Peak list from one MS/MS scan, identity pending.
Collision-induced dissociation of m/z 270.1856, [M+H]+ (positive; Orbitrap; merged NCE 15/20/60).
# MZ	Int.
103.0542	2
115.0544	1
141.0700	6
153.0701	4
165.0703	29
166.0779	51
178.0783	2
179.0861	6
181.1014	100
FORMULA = C18H23NO
SMILES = Cc1ccccc1C(OCCN(C)C)c1ccccc1
NAME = Lopac-O-3752
